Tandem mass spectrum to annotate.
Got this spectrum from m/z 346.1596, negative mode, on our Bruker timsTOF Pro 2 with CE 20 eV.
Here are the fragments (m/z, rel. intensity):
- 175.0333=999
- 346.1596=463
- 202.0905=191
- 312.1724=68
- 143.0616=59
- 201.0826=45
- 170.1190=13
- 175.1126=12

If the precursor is [M-H]-, then M = 346.1596 + 1.0073 = 347.1669 Da.
For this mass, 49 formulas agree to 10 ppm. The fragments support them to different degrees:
C9H27FN7O2PS +0.1 ppm, 96%
C18H25N3O2S +0.4 ppm, 100%
C11H22FN9OS +4.8 ppm, 100%
C16H24F3N3S +7.4 ppm, 96%
Tied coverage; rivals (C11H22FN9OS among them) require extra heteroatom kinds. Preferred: C18H25N3O2S, +0.4 ppm, RDBE 8.
Key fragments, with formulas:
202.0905 C9H16NO2S-, loss of C9H8N2
201.0826 C9H15NO2S-, loss of C9H9N2
175.0333 C9H7N2S-, loss of C9H17NO2
143.0616 C9H7N2-, loss of C9H17NO2S
Matched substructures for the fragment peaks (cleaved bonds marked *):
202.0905 *SCC(=O)NCC1(O)CCCCC1
201.0826 *SCC(=O)NCC1(O)CCCCC1
175.0333 *SC(C)c1nc2ccccc2[nH]1
143.0616 *C(C)c1nc2ccccc2[nH]1
Verdict: CC(SCC(=O)NCC1(O)CCCCC1)c1nc2ccccc2[nH]1 (formula C18H25N3O2S).
